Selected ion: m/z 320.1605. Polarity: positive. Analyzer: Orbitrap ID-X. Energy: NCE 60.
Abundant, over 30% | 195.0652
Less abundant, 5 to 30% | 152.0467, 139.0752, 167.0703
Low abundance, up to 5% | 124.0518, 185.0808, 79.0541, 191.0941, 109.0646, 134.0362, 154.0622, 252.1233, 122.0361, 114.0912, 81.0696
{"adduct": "[M+H]+", "formula": "C16H21N3O4", "smiles": "c1cn(CCCNC(=O)c2cc(OC)c(OC)c(OC)c2)cn1"}
